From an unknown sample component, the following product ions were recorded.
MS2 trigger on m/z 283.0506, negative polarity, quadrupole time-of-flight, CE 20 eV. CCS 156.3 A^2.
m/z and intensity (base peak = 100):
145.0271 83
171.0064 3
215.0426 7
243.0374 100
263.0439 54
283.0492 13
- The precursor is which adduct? [M-H]-
- Assigned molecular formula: C13H8F4N2O
- What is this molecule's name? N-(3-fluoropyridin-4-yl)-2-(2,4,5-trifluorophenyl)acetamide
- Translate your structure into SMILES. O=C(Cc1cc(F)c(F)cc1F)Nc1ccncc1F
